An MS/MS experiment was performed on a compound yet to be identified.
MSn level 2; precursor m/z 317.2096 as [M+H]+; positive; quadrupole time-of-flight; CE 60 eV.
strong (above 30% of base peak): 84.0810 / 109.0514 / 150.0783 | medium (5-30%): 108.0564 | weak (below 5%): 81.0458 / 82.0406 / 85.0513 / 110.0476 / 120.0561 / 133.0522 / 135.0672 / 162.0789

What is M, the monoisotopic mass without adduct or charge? 316.2012
Candidate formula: C16H24N6O
What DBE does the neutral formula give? 8
SMILES: Cc1cc(NC2CCN(C(=O)CC(C)C)CC2)n2ncnc2n1
